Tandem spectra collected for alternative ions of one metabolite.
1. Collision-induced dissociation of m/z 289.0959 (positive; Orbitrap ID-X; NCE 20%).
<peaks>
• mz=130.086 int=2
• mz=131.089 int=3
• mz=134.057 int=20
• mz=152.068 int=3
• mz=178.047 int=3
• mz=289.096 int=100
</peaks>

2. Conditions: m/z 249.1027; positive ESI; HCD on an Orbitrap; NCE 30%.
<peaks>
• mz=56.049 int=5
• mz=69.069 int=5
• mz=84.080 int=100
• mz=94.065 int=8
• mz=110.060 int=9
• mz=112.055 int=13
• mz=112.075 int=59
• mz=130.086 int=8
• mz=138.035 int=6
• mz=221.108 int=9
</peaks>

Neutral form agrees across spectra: 266.1067 from 289.0959 as [M+Na]+, 266.1060 from 249.1027 as [M+H-H2O]+.
{"formula": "C13H15FN2O3", "fragments": "from the [M+H-H2O]+ precursor, 221.108 C12H14FN2O+; 112.075 C6H10NO+; 112.055 C6H7FN+; 110.060 C6H8NO+; 84.080 C5H10N+", "smiles": "O=C(O)C1CCCN(C(=O)Nc2ccccc2F)C1"}
